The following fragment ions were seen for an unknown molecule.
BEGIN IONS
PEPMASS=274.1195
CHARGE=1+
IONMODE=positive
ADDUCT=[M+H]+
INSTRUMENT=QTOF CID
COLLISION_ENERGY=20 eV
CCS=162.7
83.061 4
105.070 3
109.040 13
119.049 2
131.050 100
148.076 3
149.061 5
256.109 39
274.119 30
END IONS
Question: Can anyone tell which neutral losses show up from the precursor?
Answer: H2O (water) to 256.109
Question: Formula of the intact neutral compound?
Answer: C14H15N3O3
Question: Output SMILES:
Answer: Cn1nccc1C(=O)NCCc1ccc(C(=O)O)cc1
